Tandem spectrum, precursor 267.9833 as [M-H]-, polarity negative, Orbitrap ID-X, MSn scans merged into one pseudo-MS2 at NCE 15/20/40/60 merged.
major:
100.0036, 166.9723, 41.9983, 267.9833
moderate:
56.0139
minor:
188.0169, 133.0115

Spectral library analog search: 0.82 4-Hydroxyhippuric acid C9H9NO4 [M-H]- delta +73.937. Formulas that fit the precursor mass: C11H8ClNO3S (-2.8 ppm), C9H2ClF2N5O (-3.8 ppm), C10H5F2N3S2 (+4.8 ppm); 17 CHNOPSFCl formulas within 5 ppm. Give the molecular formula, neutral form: C11H8ClNO3S. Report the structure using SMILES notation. O=C(O)CNC(=O)c1sc2ccccc2c1Cl.
